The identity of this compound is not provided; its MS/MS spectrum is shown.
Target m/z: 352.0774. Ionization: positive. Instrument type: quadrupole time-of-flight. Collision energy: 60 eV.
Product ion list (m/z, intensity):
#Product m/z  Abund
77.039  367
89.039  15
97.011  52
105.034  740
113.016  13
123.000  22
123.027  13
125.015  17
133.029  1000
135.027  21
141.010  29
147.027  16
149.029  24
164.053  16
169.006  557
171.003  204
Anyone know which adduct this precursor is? [M+H]+
State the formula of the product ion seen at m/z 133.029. C8H5O2+
Which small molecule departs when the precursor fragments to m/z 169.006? C9H13NOS
Formula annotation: C17H18ClNO3S
Inferred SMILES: O=C(O)c1cccc(CN2CC(CO)C(c3ccsc3)C2)c1Cl
